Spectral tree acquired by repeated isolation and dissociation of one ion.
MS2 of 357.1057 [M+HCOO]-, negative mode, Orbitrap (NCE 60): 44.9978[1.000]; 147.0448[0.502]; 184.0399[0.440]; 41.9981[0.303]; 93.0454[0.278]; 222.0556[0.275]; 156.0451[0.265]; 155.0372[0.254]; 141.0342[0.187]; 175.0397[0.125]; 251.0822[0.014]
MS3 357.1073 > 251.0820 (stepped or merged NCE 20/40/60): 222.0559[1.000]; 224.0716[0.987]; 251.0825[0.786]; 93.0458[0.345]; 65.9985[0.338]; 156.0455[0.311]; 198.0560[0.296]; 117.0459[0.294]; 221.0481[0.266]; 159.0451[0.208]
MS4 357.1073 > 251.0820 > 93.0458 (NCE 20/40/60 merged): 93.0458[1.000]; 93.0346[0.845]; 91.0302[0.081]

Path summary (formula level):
C16H16F3N2O4- -(CH5F3O2)-> C15H11N2O2- -(C10H6O2)-> C5H5N2-
Formula	C15H15F3N2O2
Smiles	N#CCCCNC(=O)C1Cc2ccccc2OC1C(F)(F)F
